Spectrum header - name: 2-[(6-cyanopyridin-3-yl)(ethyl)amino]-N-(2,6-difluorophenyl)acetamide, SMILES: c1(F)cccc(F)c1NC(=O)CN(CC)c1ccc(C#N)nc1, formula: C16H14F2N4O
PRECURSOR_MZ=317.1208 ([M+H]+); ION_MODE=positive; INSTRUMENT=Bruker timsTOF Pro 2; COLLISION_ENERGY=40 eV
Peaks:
104.037=3;105.045=9 = C6H5N2+;119.060=7 = C7H7N2+;132.056=100 = C7H6N3+;133.076=6 = C8H9N2+;142.048=7 = C7H6F2N+;145.040=4 = C8H5N2O+;146.072=39 = C8H8N3+;160.051=35 = C8H6N3O+;160.087=30 = C9H10N3+;188.083=19 = C10H10N3O+;317.123=6 = C16H15F2N4O+
CCS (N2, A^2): 174.3
